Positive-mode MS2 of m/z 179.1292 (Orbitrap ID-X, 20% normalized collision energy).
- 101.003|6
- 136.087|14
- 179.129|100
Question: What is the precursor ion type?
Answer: [M+H]+
Question: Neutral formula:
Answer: C9H14N4
Question: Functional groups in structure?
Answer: secondary amine, piperazine, pyrimidine
Question: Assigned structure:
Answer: Cc1nccc(N2CCNCC2)n1
